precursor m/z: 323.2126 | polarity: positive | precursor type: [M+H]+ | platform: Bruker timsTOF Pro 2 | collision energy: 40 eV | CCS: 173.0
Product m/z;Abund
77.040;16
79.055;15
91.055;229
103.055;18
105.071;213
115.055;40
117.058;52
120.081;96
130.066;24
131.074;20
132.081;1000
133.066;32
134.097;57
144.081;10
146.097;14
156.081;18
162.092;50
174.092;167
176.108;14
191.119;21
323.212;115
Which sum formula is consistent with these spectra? C21H26N2O. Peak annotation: 174.092 C11H12NO+, 162.092 C10H12NO+, 134.097 C9H12N+, 132.081 C9H10N+, 120.081 C8H10N+, 117.058 C8H7N+, 105.071 C8H9+, 91.055 C7H7+. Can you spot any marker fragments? 91.055 = benzyl/tropylium. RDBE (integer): 10. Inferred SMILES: CC(=O)Nc1cccc2c1CCN(CCC(C)c1ccccc1)C2.
